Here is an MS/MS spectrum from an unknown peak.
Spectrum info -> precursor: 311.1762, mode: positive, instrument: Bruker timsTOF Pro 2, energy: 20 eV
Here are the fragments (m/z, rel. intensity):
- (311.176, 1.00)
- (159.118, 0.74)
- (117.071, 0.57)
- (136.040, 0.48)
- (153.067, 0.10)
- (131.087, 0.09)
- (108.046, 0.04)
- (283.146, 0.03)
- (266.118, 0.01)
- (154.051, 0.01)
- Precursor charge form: [M+H]+
- What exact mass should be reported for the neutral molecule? 310.1681
- m/z 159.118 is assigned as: C12H15+
- Based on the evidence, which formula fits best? C19H22N2O2
- Translate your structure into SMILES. O=C(NCC1CCc2ccccc2CC1)c1ncoc1C1CC1
